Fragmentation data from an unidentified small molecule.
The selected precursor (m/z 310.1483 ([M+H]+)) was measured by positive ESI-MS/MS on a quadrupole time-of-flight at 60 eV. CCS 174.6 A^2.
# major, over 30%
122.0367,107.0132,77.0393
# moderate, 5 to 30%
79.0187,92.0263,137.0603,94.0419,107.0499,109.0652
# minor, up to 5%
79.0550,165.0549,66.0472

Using [M+H]+, the arithmetic 310.1483 - 1.0073 gives 309.1410 Da for M.
formula_candidates=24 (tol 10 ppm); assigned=C16H23NO3S; error=+3.7 ppm; rdbe=6
Sub-formulas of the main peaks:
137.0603 C8H9O2+, loss of C8H15NOS
122.0367 C7H6O2+, loss of C9H18NOS
109.0652 C7H9O+, loss of C9H15NO2S
107.0499 C7H7O+, loss of C9H17NO2S
94.0419 C6H6O+, loss of C10H18NO2S
92.0263 C6H4O+, loss of C10H20NO2S
79.0550 C6H7+, loss of C10H17NO3S
79.0187 C5H3O+, loss of C11H21NO2S
77.0393 C6H5+, loss of C10H19NO3S; phenyl
Substructures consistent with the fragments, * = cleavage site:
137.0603 *c1cc(OC)cc(OC)c1
Structure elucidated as COc1cc(OC)cc(C(=O)N2CCSC(C)(C)CC2)c1; its formula is C16H23NO3S.
